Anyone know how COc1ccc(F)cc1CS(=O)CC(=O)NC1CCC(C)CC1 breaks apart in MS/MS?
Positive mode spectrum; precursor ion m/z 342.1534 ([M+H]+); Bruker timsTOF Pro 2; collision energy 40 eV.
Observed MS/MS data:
strong (>30%): 109.0450 [C7H6F+] 139.0558 [C8H8FO+]
medium (5-30%): 83.0289 [C5H4F+] 111.0606 [C7H8F+]
weak (<5%): 91.0540 [C7H7+] 112.9904 140.9859 162.1272
CCS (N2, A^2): 178.7
